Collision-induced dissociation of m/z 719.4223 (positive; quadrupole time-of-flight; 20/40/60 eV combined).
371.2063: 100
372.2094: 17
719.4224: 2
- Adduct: [2M+Na]+
- Top-ranked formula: C18H28N4O3
- Parent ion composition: C36H56N8NaO6+
- Give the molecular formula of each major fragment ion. 371.2063 C18H28N4NaO3+
- What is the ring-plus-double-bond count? 7
